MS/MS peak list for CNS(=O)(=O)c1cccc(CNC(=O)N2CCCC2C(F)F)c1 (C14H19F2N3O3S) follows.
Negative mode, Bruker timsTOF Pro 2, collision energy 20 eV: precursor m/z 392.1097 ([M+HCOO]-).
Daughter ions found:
over 30%	225.0334 / 326.0978 / 346.1040
5 to 30%	306.0914
